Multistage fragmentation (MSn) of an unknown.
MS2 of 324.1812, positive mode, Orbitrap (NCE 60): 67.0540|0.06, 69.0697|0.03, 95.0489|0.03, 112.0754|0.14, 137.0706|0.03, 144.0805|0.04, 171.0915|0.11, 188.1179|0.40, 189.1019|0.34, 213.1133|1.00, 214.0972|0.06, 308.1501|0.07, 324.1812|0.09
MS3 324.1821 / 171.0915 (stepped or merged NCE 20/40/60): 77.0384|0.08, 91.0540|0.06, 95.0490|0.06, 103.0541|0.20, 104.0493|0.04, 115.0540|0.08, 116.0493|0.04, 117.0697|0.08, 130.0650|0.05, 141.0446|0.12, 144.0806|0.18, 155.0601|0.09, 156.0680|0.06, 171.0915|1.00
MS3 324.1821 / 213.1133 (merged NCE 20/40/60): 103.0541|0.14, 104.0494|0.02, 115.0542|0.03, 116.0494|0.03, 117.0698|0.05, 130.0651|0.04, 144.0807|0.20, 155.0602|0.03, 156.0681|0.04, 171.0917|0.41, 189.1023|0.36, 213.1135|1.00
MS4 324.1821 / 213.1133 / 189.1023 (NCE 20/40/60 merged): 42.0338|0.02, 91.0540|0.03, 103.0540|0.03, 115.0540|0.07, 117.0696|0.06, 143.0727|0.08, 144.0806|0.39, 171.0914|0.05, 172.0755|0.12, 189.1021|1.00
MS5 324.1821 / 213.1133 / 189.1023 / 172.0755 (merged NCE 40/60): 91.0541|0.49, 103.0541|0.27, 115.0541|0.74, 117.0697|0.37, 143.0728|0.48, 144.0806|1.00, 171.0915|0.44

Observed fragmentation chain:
C18H22N5O+, minus C7H11N3O gives C11H11N2+
The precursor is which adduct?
[M+H]+
What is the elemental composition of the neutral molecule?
C18H21N5O
What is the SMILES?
Cc1cc2nc(Nc3nc(=O)cc(C(C)C)[nH]3)nc(C)c2cc1C
